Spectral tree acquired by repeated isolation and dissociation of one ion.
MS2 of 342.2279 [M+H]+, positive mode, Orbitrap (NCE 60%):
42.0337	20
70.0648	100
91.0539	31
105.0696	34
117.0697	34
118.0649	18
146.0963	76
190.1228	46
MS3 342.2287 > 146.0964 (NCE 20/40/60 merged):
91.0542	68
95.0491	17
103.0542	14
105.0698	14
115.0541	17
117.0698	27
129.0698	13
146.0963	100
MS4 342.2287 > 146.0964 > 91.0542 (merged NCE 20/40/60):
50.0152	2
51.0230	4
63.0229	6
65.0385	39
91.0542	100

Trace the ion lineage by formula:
C19H28N5O+ -(C9H16N4O)-> C10H12N+ -(C3H5N)-> C7H7+
Give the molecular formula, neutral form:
C19H27N5O
Structure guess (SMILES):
CC(c1nnnn1C1CCCCC1)N1CCOC(c2ccccc2)C1
